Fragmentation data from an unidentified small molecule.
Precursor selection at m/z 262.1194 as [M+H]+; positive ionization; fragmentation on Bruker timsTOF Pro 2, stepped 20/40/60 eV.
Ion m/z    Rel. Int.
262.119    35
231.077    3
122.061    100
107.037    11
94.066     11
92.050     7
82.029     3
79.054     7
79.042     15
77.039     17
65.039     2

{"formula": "C13H15N3O3", "smiles": "COc1cccc(CN(C)C(=O)c2cc(C)no2)n1"}
